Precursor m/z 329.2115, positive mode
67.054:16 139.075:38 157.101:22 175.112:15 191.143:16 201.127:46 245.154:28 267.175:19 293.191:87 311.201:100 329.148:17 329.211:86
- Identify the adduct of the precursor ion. [M+H-H2O]+
- Which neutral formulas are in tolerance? C21H30O4 (+1.1 ppm), C19H32F2OS (+1.7 ppm), C11H28F2N6O4 (+2.2 ppm); 13 CHNOPSFCl formulas within 5 ppm
- Based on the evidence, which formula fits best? C21H30O4
- Label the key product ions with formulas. 311.201 C21H27O2+, 293.191 C21H25O+, 267.175 C19H23O+, 245.154 C16H21O2+, 201.127 C14H17O+, 157.101 C12H13+, 139.075 C8H11O2+, 67.054 C5H7+
- Predicted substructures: ketone; alcohol; steroid-type tetracycle
- What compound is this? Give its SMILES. CC(=O)C1=CCC2C3CC=C4CC(O)CC(O)C4(C)C3C(O)CC12C
- Which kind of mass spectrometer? Orbitrap ID-X
- Which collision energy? 20% (normalized)
